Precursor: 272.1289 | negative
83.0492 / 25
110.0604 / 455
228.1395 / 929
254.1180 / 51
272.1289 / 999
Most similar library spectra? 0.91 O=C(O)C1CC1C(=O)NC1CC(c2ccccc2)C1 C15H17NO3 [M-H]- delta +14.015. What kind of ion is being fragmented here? [M-H]-. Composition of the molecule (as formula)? C16H19NO3. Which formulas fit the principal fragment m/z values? 254.1180 C16H16NO2-, 228.1395 C15H18NO-, 110.0604 C6H8NO-. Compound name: 2-[(3-methyl-3-phenylcyclobutyl)carbamoyl]cyclopropane-1-carboxylic acid. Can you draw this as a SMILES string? CC1(c2ccccc2)CC(NC(=O)C2CC2C(=O)O)C1. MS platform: Bruker timsTOF Pro 2. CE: 20 eV. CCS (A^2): 183.0.
